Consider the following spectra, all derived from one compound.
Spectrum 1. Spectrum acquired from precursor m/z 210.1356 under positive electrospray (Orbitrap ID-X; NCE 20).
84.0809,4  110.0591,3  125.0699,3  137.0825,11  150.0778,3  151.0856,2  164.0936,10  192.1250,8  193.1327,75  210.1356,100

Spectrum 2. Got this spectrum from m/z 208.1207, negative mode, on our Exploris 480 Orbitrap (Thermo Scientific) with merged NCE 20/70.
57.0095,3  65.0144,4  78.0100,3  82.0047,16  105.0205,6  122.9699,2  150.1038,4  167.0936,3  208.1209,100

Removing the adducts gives 209.1283 from 210.1356 as [M+H]+; 209.1280 from 208.1207 as [M-H]-.
Which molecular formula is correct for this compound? C9H15N5O
Main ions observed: from the [M-H]- precursor, 167.0936 C7H11N4O-, 105.0205 C4HN4-
Chemical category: Amines
Proposed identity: minoxidil
Structure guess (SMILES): N=c1nc(N2CCCCC2)cc(N)n1O
